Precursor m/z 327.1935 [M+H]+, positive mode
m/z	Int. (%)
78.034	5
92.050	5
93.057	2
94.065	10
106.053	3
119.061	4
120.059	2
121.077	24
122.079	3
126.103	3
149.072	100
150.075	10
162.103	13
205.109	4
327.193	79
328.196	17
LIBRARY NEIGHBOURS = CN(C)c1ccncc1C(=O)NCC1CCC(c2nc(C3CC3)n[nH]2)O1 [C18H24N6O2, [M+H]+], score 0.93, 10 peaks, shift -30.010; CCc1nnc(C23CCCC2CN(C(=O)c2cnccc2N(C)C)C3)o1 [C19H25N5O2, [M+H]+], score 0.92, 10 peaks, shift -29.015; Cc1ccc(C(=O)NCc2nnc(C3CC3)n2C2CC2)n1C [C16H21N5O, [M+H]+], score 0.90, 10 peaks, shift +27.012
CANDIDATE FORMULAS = C17H22N6O (+2.2 ppm), C15H32FO2PS (+5.4 ppm), C19H31ClS (+8.4 ppm); 33 CHNOPSFCl formulas within 10 ppm
FORMULA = C17H22N6O
FRAGMENTS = 162.103 C9H12N3+, 149.072 C8H9N2O+, 121.077 C7H9N2+
RDBE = 10
SMILES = CN(C)c1ccncc1C(=O)NCC1CCCN1c1cccnn1
INSTRUMENT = Bruker timsTOF Pro 2
COLLISION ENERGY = stepped 20/40/60 eV
CCS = 176.9
